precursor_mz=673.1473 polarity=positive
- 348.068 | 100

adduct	[2M+Na]+
formula	C13H10F3N5O2
instrument	Bruker timsTOF Pro 2
collision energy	40 eV
ccs	219.8
